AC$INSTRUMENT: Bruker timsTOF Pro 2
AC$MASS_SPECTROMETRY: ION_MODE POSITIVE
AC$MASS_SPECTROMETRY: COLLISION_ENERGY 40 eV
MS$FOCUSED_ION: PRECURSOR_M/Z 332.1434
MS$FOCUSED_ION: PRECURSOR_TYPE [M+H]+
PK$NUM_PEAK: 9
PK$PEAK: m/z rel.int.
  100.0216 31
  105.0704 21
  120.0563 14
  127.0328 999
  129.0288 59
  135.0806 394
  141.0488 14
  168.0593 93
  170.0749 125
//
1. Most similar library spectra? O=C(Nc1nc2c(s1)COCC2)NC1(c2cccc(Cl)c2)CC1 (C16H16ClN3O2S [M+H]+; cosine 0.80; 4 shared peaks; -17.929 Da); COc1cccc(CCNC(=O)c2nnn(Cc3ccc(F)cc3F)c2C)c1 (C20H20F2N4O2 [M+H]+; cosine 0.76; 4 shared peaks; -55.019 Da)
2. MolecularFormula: C17H21N3O2S
3. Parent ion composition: C17H22N3O2S+
4. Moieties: amide, methoxy, tertiary amine, benzene ring, thiazole
5. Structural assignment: COc1cc(CC(=O)Nc2nc3c(s2)CN(C)CC3)ccc1C
